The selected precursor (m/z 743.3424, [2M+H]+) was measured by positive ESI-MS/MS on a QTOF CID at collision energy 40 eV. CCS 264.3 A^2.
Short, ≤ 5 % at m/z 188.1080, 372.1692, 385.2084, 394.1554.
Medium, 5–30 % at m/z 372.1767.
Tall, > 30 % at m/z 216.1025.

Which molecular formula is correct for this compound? C20H25N3O2S
What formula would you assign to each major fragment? 216.1025 C13H14NO2+; 188.1080 C12H14NO+
Annotation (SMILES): C1CCN(C(C(=O)Nc2ncc(C(C)(C)C)s2)c2ccccc2)C(=O)C1
Proper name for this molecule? N-(5-tert-butyl-1,3-thiazol-2-yl)-2-(2-oxopiperidin-1-yl)-2-phenylacetamide
